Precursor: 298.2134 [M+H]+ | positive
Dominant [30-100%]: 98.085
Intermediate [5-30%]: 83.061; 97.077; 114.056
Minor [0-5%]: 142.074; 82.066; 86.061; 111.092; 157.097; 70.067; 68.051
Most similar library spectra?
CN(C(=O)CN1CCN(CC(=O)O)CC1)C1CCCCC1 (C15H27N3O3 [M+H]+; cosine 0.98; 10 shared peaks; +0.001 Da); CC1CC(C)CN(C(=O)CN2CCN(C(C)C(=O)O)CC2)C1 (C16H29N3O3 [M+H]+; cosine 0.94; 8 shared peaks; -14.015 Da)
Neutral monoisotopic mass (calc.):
297.2052
What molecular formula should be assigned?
C15H27N3O3
Formula, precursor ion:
C15H28N3O3+
Assigned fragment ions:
142.074 C6H10N2O2+; 114.056 C5H8NO2+; 98.085 C5H10N2+; 97.077 C5H9N2+; 83.061 C4H7N2+
How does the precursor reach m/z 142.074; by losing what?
C9H18NO
Predicted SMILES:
CC1CC(C)CN(C(=O)CN2CCN(CC(=O)O)CC2)C1
Instrument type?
Bruker timsTOF Pro 2
CE:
60 eV
Collision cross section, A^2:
177.1
